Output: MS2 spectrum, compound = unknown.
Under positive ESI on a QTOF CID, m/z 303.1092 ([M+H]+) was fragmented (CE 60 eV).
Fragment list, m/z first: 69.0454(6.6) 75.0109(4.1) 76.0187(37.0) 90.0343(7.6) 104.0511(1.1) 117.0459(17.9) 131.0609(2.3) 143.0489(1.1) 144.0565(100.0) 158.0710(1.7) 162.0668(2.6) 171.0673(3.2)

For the [M+H]+ case the neutral comes to 303.1092 - 1.0073 = 302.1019 Da.
formula_candidates=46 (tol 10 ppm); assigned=C14H14N4O4; error=+1.4 ppm; rdbe=10
Working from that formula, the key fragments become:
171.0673 C9H7N4+, loss of C5H8O4
144.0565 C8H6N3+, loss of C6H9NO4
117.0459 C7H5N2+, loss of C7H10N2O4
90.0343 C6H4N+, loss of C8H11N3O4
76.0187 C5H2N+, loss of C9H13N3O4
75.0109 C5HN+, loss of C9H14N3O4
69.0454 C3H5N2+, loss of C11H10N2O4
Solution: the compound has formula C14H14N4O4 and SMILES O=C(O)C1OCCC1NC(=O)c1cc(-n2cccn2)ccn1.
